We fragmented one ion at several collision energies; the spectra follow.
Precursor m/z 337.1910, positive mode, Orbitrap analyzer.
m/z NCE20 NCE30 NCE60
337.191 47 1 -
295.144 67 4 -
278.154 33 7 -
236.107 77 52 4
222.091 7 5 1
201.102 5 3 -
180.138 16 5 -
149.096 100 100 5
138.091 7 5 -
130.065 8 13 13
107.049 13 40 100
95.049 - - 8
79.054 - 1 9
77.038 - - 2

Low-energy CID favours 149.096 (C10H13O+), whereas high-energy CID favours 107.049 (C7H7O+).
1. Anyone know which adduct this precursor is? [M+H]+
2. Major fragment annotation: 295.144 C18H19N2O2+; 180.138 C11H18NO+; 149.096 C10H13O+; 130.065 C9H8N+; 107.049 C7H7O+
3. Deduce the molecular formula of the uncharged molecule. C21H24N2O2
4. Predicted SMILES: CC(C)Oc1cccc(CN(C)C(=O)Cc2c[nH]c3ccccc23)c1
